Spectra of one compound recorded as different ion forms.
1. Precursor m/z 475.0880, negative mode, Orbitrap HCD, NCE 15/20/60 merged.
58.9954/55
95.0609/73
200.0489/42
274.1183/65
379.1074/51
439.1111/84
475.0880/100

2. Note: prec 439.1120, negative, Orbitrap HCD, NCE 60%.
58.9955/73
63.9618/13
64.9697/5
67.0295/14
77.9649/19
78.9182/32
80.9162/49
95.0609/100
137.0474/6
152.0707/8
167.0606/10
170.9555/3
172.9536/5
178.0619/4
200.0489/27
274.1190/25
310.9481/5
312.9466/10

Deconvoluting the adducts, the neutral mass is 440.1186 from 475.0880 as [M+Cl]-, 440.1193 from 439.1120 as [M-H]-.
1. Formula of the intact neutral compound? C18H24N4O5S2
2. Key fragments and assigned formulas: from the [M-H]- precursor, 274.1190 C14H16N3O3-, 200.0489 C7H10N3O2S-, 95.0609 C5H7N2-, 77.9649 NO2S-, 58.9955 C2H3S-
3. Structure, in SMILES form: CCn1cc(C(=O)Nc2cc(OC)cc(OC)c2)c(S(=O)(=O)N2CCSCC2)n1
4. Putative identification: N-(3,5-DIMETHOXYPHENYL)-1-ETHYL-3-(THIOMORPHOLINE-4-SULFONYL)-1H-PYRAZOLE-4-CARBOXAMIDE
